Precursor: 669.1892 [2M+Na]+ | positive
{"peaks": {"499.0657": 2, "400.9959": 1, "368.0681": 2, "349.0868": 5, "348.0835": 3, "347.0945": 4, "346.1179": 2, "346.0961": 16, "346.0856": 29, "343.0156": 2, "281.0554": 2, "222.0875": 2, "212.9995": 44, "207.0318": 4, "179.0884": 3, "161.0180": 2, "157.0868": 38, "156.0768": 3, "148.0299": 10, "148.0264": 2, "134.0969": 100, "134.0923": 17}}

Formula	C16H18FNO3S
Fragments	134.0969 C9H12N+
Groups	methoxy, aniline nitrogen, sulfonamide, benzene ring, aryl fluoride
Smiles	COc1ccc(S(=O)(=O)Nc2c(C)cc(C)cc2C)c(F)c1
Instrument	Bruker timsTOF Pro 2
Collision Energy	60 eV
Ccs	244.9
